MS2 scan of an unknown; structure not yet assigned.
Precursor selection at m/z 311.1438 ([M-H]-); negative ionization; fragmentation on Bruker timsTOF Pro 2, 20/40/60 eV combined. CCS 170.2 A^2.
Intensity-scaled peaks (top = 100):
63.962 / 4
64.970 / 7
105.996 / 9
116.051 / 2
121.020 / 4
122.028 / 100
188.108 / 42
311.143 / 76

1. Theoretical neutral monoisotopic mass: 312.1508
2. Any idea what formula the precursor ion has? C15H23N2O3S-
3. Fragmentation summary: 188.108 C12H14NO-, 122.028 C3H8NO2S-, 121.020 C3H7NO2S-, 105.996 C2H4NO2S-, 64.970 HO2S-, 63.962 O2S-
4. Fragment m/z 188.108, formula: C12H14NO-
5. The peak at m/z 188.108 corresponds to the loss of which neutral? C3H9NO2S
6. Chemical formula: C15H24N2O3S
7. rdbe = 5
8. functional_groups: amide; sulfonamide; benzene ring
9. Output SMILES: CC(C)NS(=O)(=O)Cc1ccccc1CNC(=O)C(C)C
